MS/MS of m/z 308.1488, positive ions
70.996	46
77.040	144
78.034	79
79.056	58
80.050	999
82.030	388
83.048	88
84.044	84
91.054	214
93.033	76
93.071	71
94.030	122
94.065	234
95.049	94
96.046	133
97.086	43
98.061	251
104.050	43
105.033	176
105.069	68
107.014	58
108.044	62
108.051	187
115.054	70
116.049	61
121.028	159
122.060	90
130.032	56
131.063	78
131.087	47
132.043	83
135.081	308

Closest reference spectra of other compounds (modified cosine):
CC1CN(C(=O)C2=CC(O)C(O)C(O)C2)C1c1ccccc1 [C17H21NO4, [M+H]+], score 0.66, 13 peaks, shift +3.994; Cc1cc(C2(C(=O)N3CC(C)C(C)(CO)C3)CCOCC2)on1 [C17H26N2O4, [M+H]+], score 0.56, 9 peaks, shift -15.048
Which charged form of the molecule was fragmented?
[M+H]+
Assigned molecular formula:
C16H21NO5
Major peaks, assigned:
135.081 C9H11O+; 121.028 C7H5O2+; 105.033 C7H5O+; 98.061 C5H8NO+; 94.065 C6H8N+; 91.054 C7H7+; 82.030 C4H4NO+; 80.050 C5H6N+
Putative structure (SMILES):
CC1(C)CN(C(=O)C2=CC(O)C(O)C(O)C2)C1c1ccco1
Instrument:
Bruker timsTOF Pro 2
Energy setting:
60 eV
Collision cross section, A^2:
171.8
